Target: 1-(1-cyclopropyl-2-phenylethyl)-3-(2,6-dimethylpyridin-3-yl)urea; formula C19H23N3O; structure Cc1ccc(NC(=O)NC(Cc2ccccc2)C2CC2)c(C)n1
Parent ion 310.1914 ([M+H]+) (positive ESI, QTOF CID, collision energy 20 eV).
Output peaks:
**intense, above 30% of base peak** 149.0718, 310.1917
**moderate, 5-30%** 123.0926, 145.1020
